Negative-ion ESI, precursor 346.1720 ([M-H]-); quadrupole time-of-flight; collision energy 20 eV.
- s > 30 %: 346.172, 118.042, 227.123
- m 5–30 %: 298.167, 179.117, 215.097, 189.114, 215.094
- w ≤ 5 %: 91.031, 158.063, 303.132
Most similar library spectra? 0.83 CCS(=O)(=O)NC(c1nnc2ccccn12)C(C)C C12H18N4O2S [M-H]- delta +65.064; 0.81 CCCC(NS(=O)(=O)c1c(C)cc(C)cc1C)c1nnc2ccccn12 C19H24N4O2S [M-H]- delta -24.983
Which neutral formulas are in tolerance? C9H21F4N9O (-3.6 ppm), C17H25N5OS (+3.7 ppm), C11H28Cl2FN7 (+7.3 ppm); 34 CHNOPSFCl formulas within 10 ppm
Molecular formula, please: C17H25N5OS
Peak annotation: 298.167 C16H20N5O-; 227.123 C11H19N2OS-; 215.094 C11H11N4O-; 189.114 C10H13N4-; 118.042 C6H4N3-
Precursor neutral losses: CH4S (methanethiol) to 298.167
Double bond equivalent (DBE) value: 8
Which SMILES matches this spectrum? c1cccn2c(C(NC(=O)NC3CCC(SC)C3)C(C)C)nnc12
What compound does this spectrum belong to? 1-(2-methyl-1-{[1,2,4]triazolo[4,3-a]pyridin-3-yl}propyl)-3-[3-(methylsulfanyl)cyclopentyl]urea
